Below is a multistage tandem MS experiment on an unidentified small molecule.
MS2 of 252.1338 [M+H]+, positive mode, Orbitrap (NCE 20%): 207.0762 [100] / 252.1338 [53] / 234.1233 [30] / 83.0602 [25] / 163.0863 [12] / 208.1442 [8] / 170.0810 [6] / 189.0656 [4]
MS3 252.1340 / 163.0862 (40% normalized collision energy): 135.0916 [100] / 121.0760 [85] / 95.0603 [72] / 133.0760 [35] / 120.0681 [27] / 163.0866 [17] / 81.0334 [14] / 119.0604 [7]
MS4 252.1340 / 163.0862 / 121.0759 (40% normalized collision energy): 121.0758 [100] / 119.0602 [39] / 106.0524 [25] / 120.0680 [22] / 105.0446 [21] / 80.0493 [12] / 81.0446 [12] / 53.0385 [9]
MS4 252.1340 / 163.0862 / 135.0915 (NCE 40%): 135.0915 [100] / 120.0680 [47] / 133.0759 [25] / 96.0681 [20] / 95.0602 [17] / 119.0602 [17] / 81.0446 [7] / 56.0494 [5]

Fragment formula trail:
C12H18N3O3+, minus C3H7NO2 gives C9H11N2O+, minus C2H2O gives C7H9N2+
C12H18N3O3+, minus C3H7NO2 gives C9H11N2O+, minus CO gives C8H11N2+
So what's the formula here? C12H17N3O3
Tentative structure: CCN1C(=O)CCC(C(=O)O)C1c1nccn1C
